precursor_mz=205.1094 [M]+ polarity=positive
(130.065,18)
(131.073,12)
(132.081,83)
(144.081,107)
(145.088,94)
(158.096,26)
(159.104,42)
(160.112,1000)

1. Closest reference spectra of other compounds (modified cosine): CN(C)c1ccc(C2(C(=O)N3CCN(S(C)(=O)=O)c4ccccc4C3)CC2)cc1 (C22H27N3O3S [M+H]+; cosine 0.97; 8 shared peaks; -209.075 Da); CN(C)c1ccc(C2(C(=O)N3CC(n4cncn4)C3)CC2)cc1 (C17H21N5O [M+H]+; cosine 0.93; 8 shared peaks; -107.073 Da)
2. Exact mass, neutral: 205.1103
3. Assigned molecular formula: C12H15NO2
4. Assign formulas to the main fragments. 160.112 C11H14N+; 145.088 C10H11N+; 144.081 C10H10N+
5. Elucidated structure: CN1CCCc2cc(CC(=O)O)ccc21
6. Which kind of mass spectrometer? Orbitrap ID-X
7. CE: 60% (normalized)
